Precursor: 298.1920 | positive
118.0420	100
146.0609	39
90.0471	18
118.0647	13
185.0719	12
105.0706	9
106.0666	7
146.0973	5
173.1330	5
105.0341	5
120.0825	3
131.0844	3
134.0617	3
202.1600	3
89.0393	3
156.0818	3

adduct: [M+H]+
neutral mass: 297.1841
formula: C18H23N3O
smiles: CC1(C)CN(C(=O)c2ccc(Cn3ccnc3)cc2)C1(C)C
instrument: Bruker timsTOF Pro 2
collision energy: 40 eV
ccs: 187.1
